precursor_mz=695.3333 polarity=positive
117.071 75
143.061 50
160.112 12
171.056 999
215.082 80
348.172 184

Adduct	[2M+H]+
Neutral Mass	347.1634
Formula	C21H21N3O2
Fragments	348.172 C21H22N3O2+; 215.082 C12H11N2O2+; 171.056 C10H7N2O+; 143.061 C9H7N2+; 117.071 C9H9+
Name	2-benzyl-4-[3-(1H-pyrazol-1-yl)benzoyl]morpholine
Smiles	N1(C(=O)c2cccc(-n3cccn3)c2)CCOC(Cc2ccccc2)C1
Instrument	Bruker timsTOF Pro 2
Collision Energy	60 eV
Ccs	252.8
